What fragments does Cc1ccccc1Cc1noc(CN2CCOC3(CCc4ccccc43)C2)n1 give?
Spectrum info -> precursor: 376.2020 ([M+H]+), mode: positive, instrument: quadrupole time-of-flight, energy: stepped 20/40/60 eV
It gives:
74.0601;4 C3H8NO+
105.0702;8 C8H9+
117.0706;4 C9H9+
127.0545;7 C10H7+
128.0624;19 C10H8+
129.0703;73 C10H9+
131.0844;3 C10H11+
156.0811;2 C11H10N+
157.0890;3 C11H11N+
158.0967;5 C11H12N+
189.1135;6 C12H15NO+
200.1067;2 C13H14NO+
202.1233;100 C13H16NO+
376.2027;10 C23H26N3O2+
